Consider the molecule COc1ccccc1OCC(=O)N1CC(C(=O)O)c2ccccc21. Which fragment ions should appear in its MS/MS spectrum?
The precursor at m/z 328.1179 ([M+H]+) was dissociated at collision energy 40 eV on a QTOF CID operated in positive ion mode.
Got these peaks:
77.039: 4
79.055: 3
91.054: 3
107.049: 3
109.065: 4
118.065: 100
121.028: 7
122.036: 55
130.065: 10
131.073: 12
137.060: 13
148.076: 6
160.076: 25
163.063: 29
176.071: 33
205.074: 8
